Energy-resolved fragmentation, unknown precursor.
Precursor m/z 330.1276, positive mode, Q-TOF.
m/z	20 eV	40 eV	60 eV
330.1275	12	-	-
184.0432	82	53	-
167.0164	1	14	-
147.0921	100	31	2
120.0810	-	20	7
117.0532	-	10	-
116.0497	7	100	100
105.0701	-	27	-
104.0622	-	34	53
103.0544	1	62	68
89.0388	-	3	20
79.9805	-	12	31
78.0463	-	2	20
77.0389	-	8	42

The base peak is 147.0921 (C9H11N2+) when the collision energy is low and 116.0497 (C8H6N+) when it is high.
Adduct	[M+H]+
Formula	C17H19N3O2S
Smiles	CC(c1cccc(S(N)(=O)=O)c1)N(C)Cc1ccccc1C#N
Name	3-(1-{[(2-cyanophenyl)methyl](methyl)amino}ethyl)benzene-1-sulfonamide
